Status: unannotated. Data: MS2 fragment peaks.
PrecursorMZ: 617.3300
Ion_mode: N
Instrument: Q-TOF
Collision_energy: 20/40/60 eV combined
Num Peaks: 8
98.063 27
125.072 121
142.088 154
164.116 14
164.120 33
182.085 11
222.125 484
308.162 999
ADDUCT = [2M-H]-
FRAGMENTS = 308.162 C15H22N3O4-; 222.125 C11H16N3O2-; 164.120 C9H14N3-; 142.088 C7H12NO2-; 125.072 C6H9N2O-
FORMULA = C15H23N3O4
GROUPS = carboxylic acid, amide, pyrazole
SMILES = Cc1nn(C)c(C)c1OCC(=O)N(CC(C)C(=O)O)C1CC1
